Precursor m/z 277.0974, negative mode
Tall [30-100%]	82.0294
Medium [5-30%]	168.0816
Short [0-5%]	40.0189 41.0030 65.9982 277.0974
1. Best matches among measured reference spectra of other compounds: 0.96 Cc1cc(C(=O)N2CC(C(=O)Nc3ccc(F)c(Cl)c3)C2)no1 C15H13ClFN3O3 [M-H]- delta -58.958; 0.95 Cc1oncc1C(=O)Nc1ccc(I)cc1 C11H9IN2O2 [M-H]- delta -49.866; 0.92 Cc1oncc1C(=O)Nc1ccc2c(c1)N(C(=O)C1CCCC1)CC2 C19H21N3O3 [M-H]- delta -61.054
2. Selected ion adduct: [M-H]-
3. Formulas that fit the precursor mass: C12H14F4N2O (+1.6 ppm), C9H15F5N2O2 (-2.5 ppm), C17H14N2O2 (-3.1 ppm), C10H19FN4S2 (+4.2 ppm), C11H19ClN2O4 (+4.8 ppm); 14 CHNOPSFCl formulas within 5 ppm
4. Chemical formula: C17H14N2O2
5. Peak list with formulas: 168.0816 C12H10N-, 82.0294 C4H4NO-
6. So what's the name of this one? hDHODH-IN-1
7. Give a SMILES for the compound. CC(O)=C(C#N)C(=O)Nc1ccc(-c2ccccc2)cc1
8. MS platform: Orbitrap ID-X
9. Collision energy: 30% (normalized)
